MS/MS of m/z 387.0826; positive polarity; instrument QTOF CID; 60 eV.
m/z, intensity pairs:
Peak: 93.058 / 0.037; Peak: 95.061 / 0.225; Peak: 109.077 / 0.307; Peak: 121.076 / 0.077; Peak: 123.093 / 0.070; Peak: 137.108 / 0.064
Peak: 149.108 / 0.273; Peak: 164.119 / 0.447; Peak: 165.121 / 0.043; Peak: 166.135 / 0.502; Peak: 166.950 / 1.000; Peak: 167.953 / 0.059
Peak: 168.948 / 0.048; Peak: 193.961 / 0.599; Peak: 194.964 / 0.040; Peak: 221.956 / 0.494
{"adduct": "[M+H]+", "formula": "C18H19BrN4O", "smiles": "C1CC(c2cc(C)n[nH]2)CCN1C(=O)c1cc2ccc(Br)cc2[nH]1", "name": "6-bromo-2-[4-(3-methyl-1H-pyrazol-5-yl)piperidine-1-carbonyl]-1H-indole"}
